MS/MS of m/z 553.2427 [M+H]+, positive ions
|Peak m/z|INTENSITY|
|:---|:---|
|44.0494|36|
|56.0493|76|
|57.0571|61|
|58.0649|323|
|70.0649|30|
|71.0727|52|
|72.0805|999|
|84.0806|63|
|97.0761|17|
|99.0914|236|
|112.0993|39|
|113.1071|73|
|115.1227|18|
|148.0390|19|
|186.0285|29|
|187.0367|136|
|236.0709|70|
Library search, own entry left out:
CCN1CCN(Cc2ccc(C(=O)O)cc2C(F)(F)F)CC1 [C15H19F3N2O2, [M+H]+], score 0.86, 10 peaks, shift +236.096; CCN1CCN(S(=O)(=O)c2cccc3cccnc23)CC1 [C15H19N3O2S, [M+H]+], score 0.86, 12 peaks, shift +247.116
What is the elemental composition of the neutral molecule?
C30H31F3N4O3
What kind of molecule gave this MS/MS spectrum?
Anilides
What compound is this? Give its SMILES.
CCN1CCN(Cc2ccc(C(=O)Nc3ccc(C)c(Oc4ccc5c(c4)CC(=O)N5)c3)cc2C(F)(F)F)CC1
Which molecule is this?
DDR1-IN-1
Instrument:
Orbitrap ID-X
Which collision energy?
60% (normalized)
